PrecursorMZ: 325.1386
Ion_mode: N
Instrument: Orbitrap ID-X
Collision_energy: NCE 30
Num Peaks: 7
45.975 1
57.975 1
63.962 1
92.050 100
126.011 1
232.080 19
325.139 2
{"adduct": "[M-H]-", "candidate_formulas": "C13H21F3N2O4 (+1.6 ppm), C19H22N2OS (+1.8 ppm), C18H24ClFO2 (+3.0 ppm), C9H23FN8S2 (-3.8 ppm); 19 CHNOPSFCl formulas within 5 ppm", "formula": "C19H22N2OS", "precursor_ion": "C19H21N2OS-", "name": "1-phenyl-3-[(4-phenyloxan-4-yl)methyl]thiourea", "smiles": "S=C(NCC1(c2ccccc2)CCOCC1)Nc1ccccc1"}
